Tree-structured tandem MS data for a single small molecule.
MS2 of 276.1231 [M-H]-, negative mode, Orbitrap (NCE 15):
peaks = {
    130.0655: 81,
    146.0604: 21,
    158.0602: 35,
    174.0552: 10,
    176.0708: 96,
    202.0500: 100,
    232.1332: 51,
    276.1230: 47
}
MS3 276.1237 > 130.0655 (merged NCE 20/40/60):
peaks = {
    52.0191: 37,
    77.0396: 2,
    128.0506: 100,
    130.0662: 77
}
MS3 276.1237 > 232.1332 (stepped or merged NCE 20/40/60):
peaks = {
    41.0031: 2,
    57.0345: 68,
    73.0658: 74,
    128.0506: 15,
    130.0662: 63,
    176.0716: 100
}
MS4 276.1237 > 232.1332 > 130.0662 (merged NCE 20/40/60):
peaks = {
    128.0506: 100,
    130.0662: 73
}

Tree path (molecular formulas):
C15H18NO4- -(C6H10O4)-> C9H8N-
C15H18NO4- -(CO2)-> C14H18NO2- -(C5H10O2)-> C9H8N-
Which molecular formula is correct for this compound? C15H19NO4
Deduced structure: CC(C)(C)OC(=O)N1c2ccccc2CCC1C(=O)O
